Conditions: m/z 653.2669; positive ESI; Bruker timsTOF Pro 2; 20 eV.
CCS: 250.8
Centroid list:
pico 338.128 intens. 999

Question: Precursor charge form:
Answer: [2M+Na]+
Question: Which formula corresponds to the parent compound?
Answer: C17H18FN3O2
